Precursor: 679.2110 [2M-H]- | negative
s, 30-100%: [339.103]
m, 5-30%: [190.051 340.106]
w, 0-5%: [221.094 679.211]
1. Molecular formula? C15H20N2O5S
2. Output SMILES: C1CS(=O)(=O)CC1N(C)C(=O)NC(Cc1ccccc1)C(=O)O
3. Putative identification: (2S)-2-{[(1,1-dioxo-1lambda6-thiolan-3-yl)(methyl)carbamoyl]amino}-3-phenylpropanoic acid
4. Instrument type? Bruker timsTOF Pro 2
5. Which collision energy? 20 eV
6. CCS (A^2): 248.5
